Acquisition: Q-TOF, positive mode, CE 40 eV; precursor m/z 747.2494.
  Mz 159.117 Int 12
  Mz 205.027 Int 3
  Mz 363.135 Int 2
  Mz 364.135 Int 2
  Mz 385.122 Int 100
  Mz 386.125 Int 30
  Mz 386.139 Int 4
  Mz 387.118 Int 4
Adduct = [2M+Na]+
Formula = C18H22N2O4S
Fragments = 159.117 C12H15+
Name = N-[1-(3-methylphenyl)cyclopentyl]-5-(methylsulfamoyl)furan-3-carboxamide
Smiles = CNS(=O)(=O)c1cc(C(=O)NC2(c3cccc(C)c3)CCCC2)co1
